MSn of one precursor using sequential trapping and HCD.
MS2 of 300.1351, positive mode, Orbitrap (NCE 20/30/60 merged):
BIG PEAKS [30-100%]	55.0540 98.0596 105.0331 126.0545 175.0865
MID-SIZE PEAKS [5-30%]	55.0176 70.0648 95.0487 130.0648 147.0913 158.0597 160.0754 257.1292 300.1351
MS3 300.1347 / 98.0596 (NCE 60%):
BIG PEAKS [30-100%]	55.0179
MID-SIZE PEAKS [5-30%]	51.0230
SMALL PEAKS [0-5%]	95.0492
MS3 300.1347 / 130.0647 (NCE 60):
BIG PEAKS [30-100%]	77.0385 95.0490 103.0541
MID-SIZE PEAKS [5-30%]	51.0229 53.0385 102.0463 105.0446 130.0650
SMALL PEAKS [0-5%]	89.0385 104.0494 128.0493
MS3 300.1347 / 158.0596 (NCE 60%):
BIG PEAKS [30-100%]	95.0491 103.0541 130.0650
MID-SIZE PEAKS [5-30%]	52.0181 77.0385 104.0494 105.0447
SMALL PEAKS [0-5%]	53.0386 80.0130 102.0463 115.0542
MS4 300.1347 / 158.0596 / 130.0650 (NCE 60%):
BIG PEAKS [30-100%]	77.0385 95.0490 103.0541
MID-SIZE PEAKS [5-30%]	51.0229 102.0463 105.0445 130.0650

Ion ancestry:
C16H18N3O3+, minus C11H10N2O2 gives C5H8NO+
C16H18N3O3+, minus C7H10N2O3 gives C9H8N+
C16H18N3O3+, minus C6H10N2O2 gives C10H8NO+, minus CO gives C9H8N+
Q: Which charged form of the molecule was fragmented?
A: [M+H]+
Q: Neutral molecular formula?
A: C16H17N3O3
Q: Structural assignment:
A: n1oc(-c2ccccc2)c(NC(=O)C2CCNC(=O)C2)c1C
